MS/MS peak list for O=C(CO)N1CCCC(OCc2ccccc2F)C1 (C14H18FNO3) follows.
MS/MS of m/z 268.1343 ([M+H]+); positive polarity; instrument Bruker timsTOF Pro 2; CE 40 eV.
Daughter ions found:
83.0296 Th / 7, 84.0808 Th / 9 [C5H10N+], 109.0457 Th / 100 [C7H6F+]
Collision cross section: 156.1
